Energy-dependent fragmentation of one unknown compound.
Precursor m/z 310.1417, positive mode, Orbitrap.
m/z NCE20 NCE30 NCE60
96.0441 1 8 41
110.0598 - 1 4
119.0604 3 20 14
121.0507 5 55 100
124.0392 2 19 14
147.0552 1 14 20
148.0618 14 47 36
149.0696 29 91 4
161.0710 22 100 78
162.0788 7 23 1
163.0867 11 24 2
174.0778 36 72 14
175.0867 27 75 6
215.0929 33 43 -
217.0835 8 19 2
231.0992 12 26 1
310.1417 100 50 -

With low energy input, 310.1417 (C15H16N7O+) is the prominent product ion; with high energy input, 121.0507 (C5H5N4+) is.
Adduct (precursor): [M+H]+
Fragment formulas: 231.0992 C10H11N6O+; 217.0835 C9H9N6O+; 175.0867 C10H11N2O+; 174.0778 C8H8N5+; 163.0867 C9H11N2O+; 162.0788 C9H10N2O+; 161.0710 C9H9N2O+; 149.0696 C6H7N5+
Based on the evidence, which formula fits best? C15H15N7O
What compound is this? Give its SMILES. CN(C(=O)c1ccccn1)C1CN(c2ccc3nncn3n2)C1
